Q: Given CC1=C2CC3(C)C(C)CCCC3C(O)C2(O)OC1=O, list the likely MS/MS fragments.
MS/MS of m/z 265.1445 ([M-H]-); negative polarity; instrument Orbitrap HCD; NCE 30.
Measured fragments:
strong (>30%): 203.1433 221.1539 265.1435
medium (5-30%): 83.0500 191.1435 193.1590 247.1328
weak (<5%): 206.1308
